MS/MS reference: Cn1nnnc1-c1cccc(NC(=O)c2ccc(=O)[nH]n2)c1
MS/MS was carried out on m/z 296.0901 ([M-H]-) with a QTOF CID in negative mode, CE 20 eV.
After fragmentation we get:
msms = {95.026: (46, "C4H3N2O-"), 171.043: 2, 224.048: 11, 225.053: 7, 225.079: 3, 239.058: 33, 268.085: 37, 296.090: (100, "C13H10N7O2-")}
Collision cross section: 172.5
